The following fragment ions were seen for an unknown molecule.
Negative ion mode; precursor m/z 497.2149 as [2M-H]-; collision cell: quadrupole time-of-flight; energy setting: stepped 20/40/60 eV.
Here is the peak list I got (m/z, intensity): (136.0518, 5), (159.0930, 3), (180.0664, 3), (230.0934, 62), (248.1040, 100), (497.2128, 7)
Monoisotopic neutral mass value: 249.1113
Top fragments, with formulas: 248.1040 C12H14N3O3-; 230.0934 C12H12N3O2-; 136.0518 C6H6N3O-
Best-fit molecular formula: C12H15N3O3
Translate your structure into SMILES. O=C(NC1CC2CC(C(=O)O)CC21)c1ccn[nH]1
